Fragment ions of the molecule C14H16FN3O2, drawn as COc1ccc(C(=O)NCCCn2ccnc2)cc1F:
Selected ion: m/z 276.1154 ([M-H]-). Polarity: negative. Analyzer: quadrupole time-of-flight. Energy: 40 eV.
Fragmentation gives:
strong (>30%): 67.030 110.018
medium (5-30%): 105.034 125.041 166.031 180.046
weak (<5%): 75.023 89.002
